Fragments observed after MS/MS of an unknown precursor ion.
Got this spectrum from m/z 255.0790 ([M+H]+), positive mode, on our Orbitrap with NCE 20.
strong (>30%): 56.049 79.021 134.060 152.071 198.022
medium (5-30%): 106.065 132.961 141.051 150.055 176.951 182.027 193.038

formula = C11H14N2O3S
groups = amide, sulfonamide, benzene ring
smiles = Cc1ccc(S(=O)(=O)NC2CC2)cc1C(N)=O
